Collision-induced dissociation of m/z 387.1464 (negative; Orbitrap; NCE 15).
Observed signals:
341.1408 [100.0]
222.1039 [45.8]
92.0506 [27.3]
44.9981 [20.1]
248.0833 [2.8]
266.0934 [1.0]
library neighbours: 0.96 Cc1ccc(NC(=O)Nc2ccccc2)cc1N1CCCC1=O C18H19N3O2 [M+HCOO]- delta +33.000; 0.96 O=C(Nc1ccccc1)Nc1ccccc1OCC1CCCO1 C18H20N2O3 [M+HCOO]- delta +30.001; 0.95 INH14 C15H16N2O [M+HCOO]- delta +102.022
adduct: [M+HCOO]-
neutral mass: 342.1481
formula: C21H18N4O
fragments: 341.1408 C21H17N4O-, 222.1039 C14H12N3-, 92.0506 C6H6N-
smiles: Cc1ccn2cc(-c3cccc(NC(=O)Nc4ccccc4)c3)nc2c1
